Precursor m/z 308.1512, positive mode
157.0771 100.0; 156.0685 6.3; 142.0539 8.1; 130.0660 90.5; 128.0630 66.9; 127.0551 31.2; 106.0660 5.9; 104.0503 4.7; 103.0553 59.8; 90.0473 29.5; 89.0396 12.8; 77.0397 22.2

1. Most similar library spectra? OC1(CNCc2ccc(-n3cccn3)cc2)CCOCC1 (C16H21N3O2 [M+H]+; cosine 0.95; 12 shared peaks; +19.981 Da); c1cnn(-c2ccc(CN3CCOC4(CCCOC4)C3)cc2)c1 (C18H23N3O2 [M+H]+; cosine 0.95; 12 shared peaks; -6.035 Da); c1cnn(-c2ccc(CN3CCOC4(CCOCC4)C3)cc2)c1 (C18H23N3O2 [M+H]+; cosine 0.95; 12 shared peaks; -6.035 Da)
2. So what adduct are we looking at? [M+H]+
3. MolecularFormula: C17H17N5O
4. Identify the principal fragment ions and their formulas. 157.0771 C10H9N2+, 90.0473 C7H6+, 77.0397 C6H5+
5. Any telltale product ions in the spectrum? 77.0397 = phenyl
6. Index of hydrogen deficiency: 12
7. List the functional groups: amide, benzene ring, pyridine, pyrazole
8. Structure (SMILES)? CNC(=O)c1cccc(NCc2ccc(-n3cccn3)cc2)n1
9. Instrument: Bruker timsTOF Pro 2
10. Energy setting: 60 eV
11. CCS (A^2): 174.4
